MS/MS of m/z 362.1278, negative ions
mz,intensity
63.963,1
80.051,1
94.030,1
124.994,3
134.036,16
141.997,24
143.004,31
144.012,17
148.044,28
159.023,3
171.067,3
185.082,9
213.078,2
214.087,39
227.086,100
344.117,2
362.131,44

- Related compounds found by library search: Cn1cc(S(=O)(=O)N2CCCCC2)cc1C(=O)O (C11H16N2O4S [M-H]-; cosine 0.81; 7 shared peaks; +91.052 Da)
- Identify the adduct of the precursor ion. [M-H]-
- Possible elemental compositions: C15H25NO7S (-0.3 ppm), C17H22N3O4P (+0.8 ppm), C13H19F2N5O5 (-1.0 ppm), C16H21N5O3S (-3.9 ppm), C13H22FN5O4S (-7.1 ppm); 84 CHNOPSFCl formulas within 10 ppm
- What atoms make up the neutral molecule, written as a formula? C16H21N5O3S
- Proposed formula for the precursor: C16H20N5O3S-
- What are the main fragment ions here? 227.086 C10H15N2O2S-, 148.044 C5H10NO2S-, 141.997 C5H4NO2S-
- Deduced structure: Cc1nnccc1NC(=O)c1cc(S(=O)(=O)N2CCCCC2)cn1C
- MS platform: Bruker timsTOF Pro 2
- Collision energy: 40 eV
- CCS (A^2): 191.1
